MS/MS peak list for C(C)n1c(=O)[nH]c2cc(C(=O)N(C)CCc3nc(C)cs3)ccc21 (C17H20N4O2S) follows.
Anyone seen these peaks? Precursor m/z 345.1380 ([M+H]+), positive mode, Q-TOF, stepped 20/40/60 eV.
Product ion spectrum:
MAJOR | 189.067
MODERATE | 105.045,126.038,133.040,161.035,161.071,220.109,345.139
MINOR | 146.048
